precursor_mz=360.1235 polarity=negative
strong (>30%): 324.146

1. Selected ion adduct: [M+Cl]-
2. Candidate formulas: C9H21ClFN9O (-0.2 ppm), C17H19N5O2 (+0.7 ppm), C14H28FNO2S2 (-1.4 ppm), C17H27NOS2 (+2.1 ppm), C14H23ClF3N3 (+2.6 ppm); 16 CHNOPSFCl formulas within 5 ppm
3. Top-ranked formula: C17H19N5O2
4. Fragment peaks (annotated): 324.146 C17H18N5O2-
5. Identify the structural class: Isoquinolines and derivatives / Isoquinoline quinones
6. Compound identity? Pixantrone
7. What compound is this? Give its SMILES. NCCNc1ccc(NCCN)c2c1C(=O)c1ccncc1C2=O
8. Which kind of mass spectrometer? Orbitrap ID-X
9. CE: NCE 15
